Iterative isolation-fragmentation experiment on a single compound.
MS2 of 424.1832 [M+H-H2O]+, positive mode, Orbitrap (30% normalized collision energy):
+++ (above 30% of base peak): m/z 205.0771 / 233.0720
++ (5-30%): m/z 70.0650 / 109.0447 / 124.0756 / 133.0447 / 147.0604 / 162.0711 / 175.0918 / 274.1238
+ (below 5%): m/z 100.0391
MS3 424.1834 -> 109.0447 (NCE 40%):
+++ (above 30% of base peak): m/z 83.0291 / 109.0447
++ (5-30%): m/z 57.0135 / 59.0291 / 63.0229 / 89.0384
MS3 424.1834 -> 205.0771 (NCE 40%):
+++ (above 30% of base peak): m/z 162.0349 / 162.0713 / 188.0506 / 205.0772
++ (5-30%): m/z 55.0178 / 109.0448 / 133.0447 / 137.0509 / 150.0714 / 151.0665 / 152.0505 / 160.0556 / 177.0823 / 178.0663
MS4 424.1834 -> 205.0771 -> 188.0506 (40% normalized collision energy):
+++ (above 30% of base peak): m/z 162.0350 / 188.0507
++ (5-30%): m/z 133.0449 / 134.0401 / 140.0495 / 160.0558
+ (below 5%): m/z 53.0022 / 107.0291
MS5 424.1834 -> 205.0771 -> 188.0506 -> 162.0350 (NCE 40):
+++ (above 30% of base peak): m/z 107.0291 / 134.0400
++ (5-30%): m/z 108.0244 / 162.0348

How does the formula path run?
C24H24F2N3O2+ -(C17H18FN3O2)-> C7H6F+
C24H24F2N3O2+ -(C13H14FNO)-> C11H10FN2O+ -(H3N)-> C11H7FNO+ -(C2H2)-> C9H5FNO+
Formula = C24H25F2N3O3
Smiles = Cc1cc(-c2noc(CCC(=O)N3CCCC3CC(O)c3ccc(F)cc3)n2)ccc1F
